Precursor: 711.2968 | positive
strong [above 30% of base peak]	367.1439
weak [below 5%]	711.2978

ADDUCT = [2M+Na]+
FORMULA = C19H21FN2O3
INSTRUMENT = Bruker timsTOF Pro 2
COLLISION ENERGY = 20 eV
CCS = 250.4
